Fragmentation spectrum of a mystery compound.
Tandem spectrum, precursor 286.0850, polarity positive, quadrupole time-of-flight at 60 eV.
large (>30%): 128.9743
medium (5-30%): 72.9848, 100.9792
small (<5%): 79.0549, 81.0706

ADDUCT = [M+H]+
NEUTRAL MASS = 285.0768
PRECURSOR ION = C13H17ClNO4+
FRAGMENTS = 128.9743 C5H2ClO2+, 100.9792 C4H2ClO+, 81.0706 C6H9+, 72.9848 C3H2Cl+
FORMULA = C13H16ClNO4
RDBE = 6
GROUPS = ester; amide; methoxy; furan; aryl chloride
SMILES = COC(=O)C1(NC(=O)c2ccc(Cl)o2)CCCCC1
